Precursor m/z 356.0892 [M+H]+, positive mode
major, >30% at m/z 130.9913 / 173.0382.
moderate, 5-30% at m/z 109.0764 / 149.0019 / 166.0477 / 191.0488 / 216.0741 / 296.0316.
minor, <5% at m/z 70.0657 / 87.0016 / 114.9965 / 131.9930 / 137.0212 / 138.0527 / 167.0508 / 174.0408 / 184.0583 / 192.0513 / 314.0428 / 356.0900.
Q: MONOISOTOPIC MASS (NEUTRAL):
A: 355.0814
Q: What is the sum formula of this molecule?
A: C12H16F3N3O4S
Q: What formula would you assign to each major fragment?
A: 296.0316 C9H9F3N3O3S+, 173.0382 C6H9N2O2S+, 166.0477 C6H7F3NO+, 130.9913 C3H3N2O2S+, 109.0764 C6H9N2+
Q: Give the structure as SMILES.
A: CC(C)n1cnc(S(=O)(=O)N2CC(C(=O)O)C(C(F)(F)F)C2)c1
Q: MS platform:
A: Bruker timsTOF Pro 2
Q: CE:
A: 40 eV
Q: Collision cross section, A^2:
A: 173.2
